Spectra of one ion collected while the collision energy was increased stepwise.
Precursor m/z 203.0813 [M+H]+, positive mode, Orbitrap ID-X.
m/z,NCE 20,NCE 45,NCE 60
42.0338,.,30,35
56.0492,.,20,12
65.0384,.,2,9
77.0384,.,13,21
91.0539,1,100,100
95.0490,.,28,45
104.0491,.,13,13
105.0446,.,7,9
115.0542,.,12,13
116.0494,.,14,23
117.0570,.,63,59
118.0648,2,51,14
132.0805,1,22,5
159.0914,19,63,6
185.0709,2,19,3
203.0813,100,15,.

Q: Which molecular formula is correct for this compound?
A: C11H10N2O2
Q: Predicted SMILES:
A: Cn1nc(-c2ccccc2)cc1C(=O)O
